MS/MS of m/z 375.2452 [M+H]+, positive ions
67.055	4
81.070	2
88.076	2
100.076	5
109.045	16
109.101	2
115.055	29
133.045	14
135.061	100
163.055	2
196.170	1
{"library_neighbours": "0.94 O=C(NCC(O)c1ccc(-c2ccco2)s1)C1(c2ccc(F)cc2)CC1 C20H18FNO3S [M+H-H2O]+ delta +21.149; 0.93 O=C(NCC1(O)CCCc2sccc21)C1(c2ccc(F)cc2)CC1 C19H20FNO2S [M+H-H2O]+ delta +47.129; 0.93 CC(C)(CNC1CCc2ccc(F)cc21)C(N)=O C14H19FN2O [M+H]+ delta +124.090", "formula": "C22H31FN2O2", "fragments": "135.061 C9H8F+, 133.045 C9H6F+, 115.055 C9H7+, 109.045 C7H6F+, 100.076 C5H10NO+", "rdbe": "8", "smiles": "O=C(NCC1(CN2CCOCC2)CCCCC1)C1(c2cccc(F)c2)CC1", "instrument": "Bruker timsTOF Pro 2", "collision_energy": "60 eV", "ccs": "189.8"}
